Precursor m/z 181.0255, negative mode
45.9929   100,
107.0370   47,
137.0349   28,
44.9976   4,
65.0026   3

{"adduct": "[M-H]-", "neutral_mass": "182.0328", "formula": "C7H6N2O4", "class": "Benzene and substituted derivatives", "smiles": "Nc1ccc([N+](=O)[O-])cc1C(=O)O", "name": "2-AMINO-5-NITROBENZOIC ACID", "instrument": "Orbitrap ID-X", "collision_energy": "NCE 60"}
